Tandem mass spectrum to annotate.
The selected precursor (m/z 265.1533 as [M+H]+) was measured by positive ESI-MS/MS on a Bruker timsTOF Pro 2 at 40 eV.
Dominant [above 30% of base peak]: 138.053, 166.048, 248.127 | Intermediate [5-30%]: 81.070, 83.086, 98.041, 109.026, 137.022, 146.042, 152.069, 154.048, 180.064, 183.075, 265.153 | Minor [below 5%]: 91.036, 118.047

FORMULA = C12H19F3N2O
SMILES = NC(=O)C1CN(CC2CCCC2)CC1C(F)(F)F
